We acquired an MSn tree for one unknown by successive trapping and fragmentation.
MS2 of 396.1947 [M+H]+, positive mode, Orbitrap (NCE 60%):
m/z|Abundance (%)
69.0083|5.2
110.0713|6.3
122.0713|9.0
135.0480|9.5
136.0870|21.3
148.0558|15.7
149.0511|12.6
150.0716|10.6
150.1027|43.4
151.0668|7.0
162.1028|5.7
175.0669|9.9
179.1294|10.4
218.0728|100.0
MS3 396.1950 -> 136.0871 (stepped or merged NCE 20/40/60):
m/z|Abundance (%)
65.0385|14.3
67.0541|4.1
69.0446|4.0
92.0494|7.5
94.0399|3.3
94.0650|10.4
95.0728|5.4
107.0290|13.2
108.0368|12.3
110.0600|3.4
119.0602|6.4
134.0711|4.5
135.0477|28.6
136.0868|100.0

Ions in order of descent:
C20H23FN7O+ -(C13H13FN4O)-> C7H10N3+
Elemental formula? C20H22FN7O. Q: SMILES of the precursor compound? Cc1cc(NC(=O)N2CCCC(c3ccnc(N)n3)C2)nn1-c1cccc(F)c1.
